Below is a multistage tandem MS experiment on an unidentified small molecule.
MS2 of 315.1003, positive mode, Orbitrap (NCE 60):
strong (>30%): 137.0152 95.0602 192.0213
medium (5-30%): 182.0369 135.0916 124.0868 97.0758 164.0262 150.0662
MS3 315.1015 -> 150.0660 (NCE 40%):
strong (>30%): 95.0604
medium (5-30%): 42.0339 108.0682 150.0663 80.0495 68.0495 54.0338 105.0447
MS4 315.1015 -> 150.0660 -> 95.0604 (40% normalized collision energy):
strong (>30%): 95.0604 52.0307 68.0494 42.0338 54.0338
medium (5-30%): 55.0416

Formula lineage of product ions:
C16H16ClN4O+ -(C9H8ClN)-> C7H8N3O+ -(C2HNO)-> C5H7N2+
adduct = [M+H]+
formula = C16H15ClN4O
smiles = Cc1cc(Cl)cc2cc(C(=O)N3Cc4cnn(C)c4C3)[nH]c12
